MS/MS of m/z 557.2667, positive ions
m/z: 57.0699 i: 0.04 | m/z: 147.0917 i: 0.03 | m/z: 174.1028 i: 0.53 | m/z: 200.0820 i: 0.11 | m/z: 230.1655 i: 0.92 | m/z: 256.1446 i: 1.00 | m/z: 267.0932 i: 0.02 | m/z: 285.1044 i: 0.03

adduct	[M+H]+
candidate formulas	C31H33FN6O3 (-0.7 ppm), C22H41F5N2O6S (-2.0 ppm), C21H44Cl2F2N4O6 (-2.1 ppm), C23H40ClF3N6O2S (+3.6 ppm), C29H38FN4O4P (-3.7 ppm); 196 CHNOPSFCl formulas within 5 ppm
formula	C31H33FN6O3
fragments	256.1446 C15H18N3O+; 230.1655 C14H20N3+; 174.1028 C10H12N3+
groups	alcohol; urea; benzene ring; pyrazole; aryl fluoride
smiles	Cc1ccc(-n2nc(C(C)(C)C)cc2NC(=O)NCc2cc(F)ccc2Oc2ccc3c(cnn3CCO)c2)cc1
name	Pexmetinib
instrument	Orbitrap ID-X
collision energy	45% (normalized)
